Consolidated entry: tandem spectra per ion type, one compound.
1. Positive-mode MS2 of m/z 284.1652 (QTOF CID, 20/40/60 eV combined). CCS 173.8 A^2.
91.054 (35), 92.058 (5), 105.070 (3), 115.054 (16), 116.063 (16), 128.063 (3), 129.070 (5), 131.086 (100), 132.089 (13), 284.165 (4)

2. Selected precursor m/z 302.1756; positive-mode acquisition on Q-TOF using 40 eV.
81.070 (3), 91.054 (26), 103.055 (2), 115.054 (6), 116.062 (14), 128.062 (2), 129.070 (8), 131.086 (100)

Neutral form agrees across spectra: 301.1685 from 284.1652 as [M+H-H2O]+, 301.1683 from 302.1756 as [M+H]+.
Q: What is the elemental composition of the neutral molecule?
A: C18H23NO3
Q: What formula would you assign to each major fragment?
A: from the [M+H]+ precursor, 131.086 C10H11+; 129.070 C10H9+; 116.062 C9H8+; 115.054 C9H7+; 91.054 C7H7+
Q: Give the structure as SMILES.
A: c1cc(C2CC2)ccc1CNC(=O)C1CCCC(C(=O)O)C1
Q: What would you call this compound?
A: 3-{[(4-cyclopropylphenyl)methyl]carbamoyl}cyclohexane-1-carboxylic acid
